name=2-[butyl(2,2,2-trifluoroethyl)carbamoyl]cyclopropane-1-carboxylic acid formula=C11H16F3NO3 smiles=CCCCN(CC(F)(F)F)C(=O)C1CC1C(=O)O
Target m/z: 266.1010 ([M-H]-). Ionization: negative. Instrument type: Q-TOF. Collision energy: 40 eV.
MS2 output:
68.996 95
82.031 27
94.030 16
94.064 17
94.067 38
107.014 46
108.045 11
111.008 23
121.018 89
122.096 17
123.032 33
132.045 15
136.076 29
141.022 12
149.010 34
149.048 15
162.092 74
169.018 61
178.089 100
206.085 13
